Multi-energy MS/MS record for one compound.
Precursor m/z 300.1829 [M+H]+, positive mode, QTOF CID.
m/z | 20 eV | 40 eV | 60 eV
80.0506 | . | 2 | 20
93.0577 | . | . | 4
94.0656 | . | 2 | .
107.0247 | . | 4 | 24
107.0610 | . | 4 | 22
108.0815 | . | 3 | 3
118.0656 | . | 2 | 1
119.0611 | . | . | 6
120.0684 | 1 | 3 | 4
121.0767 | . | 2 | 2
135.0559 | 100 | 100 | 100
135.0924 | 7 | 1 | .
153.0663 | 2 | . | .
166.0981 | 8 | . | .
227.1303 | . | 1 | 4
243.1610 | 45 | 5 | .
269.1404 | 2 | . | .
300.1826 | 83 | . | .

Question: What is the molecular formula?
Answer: C16H21N5O
Question: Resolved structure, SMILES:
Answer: CC(C)c1ncc(CN(C)C(=O)c2cn3c(n2)CCC3)cn1
